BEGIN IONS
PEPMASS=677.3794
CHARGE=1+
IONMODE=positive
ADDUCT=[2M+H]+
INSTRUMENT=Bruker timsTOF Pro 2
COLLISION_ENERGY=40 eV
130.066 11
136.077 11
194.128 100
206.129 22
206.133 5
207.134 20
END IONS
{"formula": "C18H22N6O", "groups": "lactam; nitrile; pyridine; pyrazole", "smiles": "Cc1nc(NCC2CCC(=O)N(C)C2c2cnn(C)c2)ccc1C#N"}
